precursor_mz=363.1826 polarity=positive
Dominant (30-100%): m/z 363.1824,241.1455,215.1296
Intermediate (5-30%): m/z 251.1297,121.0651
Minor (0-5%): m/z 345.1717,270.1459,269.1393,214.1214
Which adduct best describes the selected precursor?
[M+H]+
What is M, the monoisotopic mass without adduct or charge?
362.1743
Formulas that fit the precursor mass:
C21H22N4O2 (+2.9 ppm), C12H29Cl2FN6O (-3.0 ppm), C13H27ClN8S (-4.1 ppm), C13H29F3N4S2 (-9.0 ppm); 63 CHNOPSFCl formulas within 10 ppm
Suggest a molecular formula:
C21H22N4O2
Major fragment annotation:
269.1393 C15H17N4O+, 251.1297 C15H15N4+, 241.1455 C14H17N4+, 215.1296 C12H15N4+, 121.0651 C8H9O+
Candidate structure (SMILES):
Cc1ccc(NC(=O)C(C)Oc2ccccc2)c(-c2nc(C3CC3)n[nH]2)c1
MS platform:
Bruker timsTOF Pro 2
Which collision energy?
20 eV
Collision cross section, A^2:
189.8
